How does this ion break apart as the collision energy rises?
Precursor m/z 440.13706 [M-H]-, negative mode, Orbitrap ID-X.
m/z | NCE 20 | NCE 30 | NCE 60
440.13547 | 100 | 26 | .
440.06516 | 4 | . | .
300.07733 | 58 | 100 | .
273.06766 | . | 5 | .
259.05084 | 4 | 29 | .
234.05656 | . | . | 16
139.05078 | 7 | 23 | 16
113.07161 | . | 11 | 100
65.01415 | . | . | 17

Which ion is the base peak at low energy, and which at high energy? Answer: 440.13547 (C19H21F3N5O2S-) and 113.07161 (C5H9N2O-), respectively.
{"fragments": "139.05078 C6H7N2O2-; 113.07161 C5H9N2O-; 65.01415 C3HN2-", "formula": "C19H22F3N5O2S", "smiles": "Cc1nc(NC(=O)N2CCCC2C(N)=O)sc1-c1ccnc(C(C)(C)C(F)(F)F)c1", "name": "alpelisib"}
